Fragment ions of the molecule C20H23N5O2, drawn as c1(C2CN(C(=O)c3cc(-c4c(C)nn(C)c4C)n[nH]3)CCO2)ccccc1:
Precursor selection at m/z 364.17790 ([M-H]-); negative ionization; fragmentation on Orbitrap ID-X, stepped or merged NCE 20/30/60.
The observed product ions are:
<m_z>41.99810 66.03453 86.02423 119.04978 134.07220 160.07556 162.05547 175.09839 219.08805 244.11966 258.13538 364.17755</m_z>
<y>0.09 0.16 0.08 0.14 0.03 0.05 0.03 0.76 0.45 0.12 0.03 1.00</y>
